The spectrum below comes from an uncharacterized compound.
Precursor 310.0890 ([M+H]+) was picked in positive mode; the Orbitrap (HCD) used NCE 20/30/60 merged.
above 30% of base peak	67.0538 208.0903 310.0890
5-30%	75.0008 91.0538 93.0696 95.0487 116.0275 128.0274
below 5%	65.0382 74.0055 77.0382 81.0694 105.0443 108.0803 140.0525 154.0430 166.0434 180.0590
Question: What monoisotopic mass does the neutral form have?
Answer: 309.0815
Question: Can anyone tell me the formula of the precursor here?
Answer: C13H17ClN5S+
Question: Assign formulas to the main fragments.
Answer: 208.0903 C10H14N3S+; 154.0430 C6H8N3S+; 128.0274 C4H6N3S+; 116.0275 C3H6N3S+; 93.0696 C7H9+; 91.0538 C7H7+; 67.0538 C5H7+
Question: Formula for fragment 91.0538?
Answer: C7H7+
Question: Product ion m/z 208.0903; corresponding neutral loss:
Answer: C3H3ClN2
Question: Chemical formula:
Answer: C13H16ClN5S
Question: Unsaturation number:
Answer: 8
Question: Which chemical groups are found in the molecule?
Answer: aniline nitrogen; piperidine; pyrrolidine; pyrazole; aryl chloride
Question: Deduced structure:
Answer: n1cc(Cl)cn1C1CC2CCC(C1)N2c1nc(C)ns1
